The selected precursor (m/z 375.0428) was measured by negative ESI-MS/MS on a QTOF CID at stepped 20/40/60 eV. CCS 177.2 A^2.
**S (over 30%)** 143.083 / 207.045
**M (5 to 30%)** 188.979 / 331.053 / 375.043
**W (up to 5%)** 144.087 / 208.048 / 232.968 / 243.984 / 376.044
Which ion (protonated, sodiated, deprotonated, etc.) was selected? [M-H]-. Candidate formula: C14H17ClN2O6S. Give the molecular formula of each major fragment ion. 331.053 C13H16ClN2O4S-; 232.968 C8H6ClO4S-; 207.045 C6H11N2O4S-; 188.979 C7H6ClO2S-; 143.083 C6H11N2O2-. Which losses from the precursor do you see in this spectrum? CO2 (carbon dioxide) to 331.053. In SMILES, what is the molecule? COCCN1CN(S(=O)(=O)c2cc(C(=O)O)cc(Cl)c2C)CC1=O.
